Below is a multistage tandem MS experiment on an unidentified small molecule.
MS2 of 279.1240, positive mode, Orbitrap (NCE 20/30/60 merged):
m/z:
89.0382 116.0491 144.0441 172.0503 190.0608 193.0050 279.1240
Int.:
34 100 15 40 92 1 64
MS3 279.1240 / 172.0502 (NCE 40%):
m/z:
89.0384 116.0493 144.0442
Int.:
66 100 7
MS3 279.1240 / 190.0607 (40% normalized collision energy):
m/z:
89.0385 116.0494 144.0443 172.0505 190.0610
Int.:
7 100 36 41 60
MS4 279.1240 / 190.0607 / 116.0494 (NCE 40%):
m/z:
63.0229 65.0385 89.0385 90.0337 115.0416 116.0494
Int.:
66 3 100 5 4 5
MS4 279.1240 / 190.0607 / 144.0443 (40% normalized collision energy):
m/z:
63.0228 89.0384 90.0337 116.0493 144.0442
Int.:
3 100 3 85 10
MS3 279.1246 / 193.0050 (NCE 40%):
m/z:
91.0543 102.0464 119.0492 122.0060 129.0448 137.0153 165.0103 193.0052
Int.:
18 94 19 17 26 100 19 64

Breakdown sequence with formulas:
C16H15N4O+, minus C7H9N gives C9H6N3O+
What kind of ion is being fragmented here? [M+H]+
From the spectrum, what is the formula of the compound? C16H14N4O
Resolved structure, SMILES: O=C(NCc1ccccc1)c1cc(-c2ccncc2)n[nH]1
